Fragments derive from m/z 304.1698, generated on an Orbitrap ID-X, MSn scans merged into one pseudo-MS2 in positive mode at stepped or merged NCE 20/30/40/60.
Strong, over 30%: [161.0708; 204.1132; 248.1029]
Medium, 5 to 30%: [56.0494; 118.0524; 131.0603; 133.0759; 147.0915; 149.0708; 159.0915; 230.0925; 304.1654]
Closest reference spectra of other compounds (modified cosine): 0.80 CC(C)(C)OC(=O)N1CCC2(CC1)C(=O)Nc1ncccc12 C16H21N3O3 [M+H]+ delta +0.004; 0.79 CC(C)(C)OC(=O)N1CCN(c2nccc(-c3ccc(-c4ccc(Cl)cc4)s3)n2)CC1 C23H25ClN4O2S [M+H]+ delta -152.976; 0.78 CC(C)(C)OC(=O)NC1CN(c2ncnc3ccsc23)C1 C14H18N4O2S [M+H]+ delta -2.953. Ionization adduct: [M+H]+. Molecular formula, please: C21H21NO. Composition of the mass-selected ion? C21H22NO+. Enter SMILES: COc1ccccc1CNC(c1ccccc1)c1ccccc1.
